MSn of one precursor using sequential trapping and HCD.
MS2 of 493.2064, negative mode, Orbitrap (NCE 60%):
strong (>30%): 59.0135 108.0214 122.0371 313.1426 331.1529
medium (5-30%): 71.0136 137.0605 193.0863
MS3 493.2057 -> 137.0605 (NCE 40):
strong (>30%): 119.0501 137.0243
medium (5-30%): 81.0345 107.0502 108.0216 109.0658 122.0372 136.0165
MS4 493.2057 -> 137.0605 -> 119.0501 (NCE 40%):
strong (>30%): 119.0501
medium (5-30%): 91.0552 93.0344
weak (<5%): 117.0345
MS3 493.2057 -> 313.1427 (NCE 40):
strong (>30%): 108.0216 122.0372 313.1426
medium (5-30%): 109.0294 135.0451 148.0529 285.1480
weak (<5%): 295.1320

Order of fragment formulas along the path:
C25H33O10- -(C17H24O8)-> C8H9O2- -(H2O)-> C8H7O-
C25H33O10- -(C6H12O6)-> C19H21O4-
{"adduct": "[M-H]-", "formula": "C25H34O10", "np_class": "Shikimates and Phenylpropanoids > Diarylheptanoids > Linear diarylheptanoids", "smiles": "OCC1OC(OC(CCCCc2ccc(O)c(O)c2)CCc2ccc(O)c(O)c2)C(O)C(O)C1O", "name": "Rubranoside A"}
